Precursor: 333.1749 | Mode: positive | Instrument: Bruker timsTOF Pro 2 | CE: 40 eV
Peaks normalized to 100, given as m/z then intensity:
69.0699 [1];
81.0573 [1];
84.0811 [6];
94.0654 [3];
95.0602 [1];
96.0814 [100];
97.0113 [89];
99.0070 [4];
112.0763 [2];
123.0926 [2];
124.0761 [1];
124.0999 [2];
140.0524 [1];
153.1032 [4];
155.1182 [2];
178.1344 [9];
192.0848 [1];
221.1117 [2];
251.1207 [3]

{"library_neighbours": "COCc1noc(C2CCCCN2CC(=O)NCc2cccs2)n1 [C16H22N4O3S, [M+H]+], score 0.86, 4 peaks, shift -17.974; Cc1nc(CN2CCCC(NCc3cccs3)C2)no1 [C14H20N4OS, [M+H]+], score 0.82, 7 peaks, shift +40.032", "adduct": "[M+H]+", "formula": "C17H24N4OS", "fragments": "178.1344 C10H16N3+, 153.1032 C8H13N2O+, 97.0113 C5H5S+, 96.0814 C6H10N+, 84.0811 C5H10N+", "smiles": "Cc1cnn(CC2CCCN2CC(=O)N(C)Cc2cccs2)c1"}
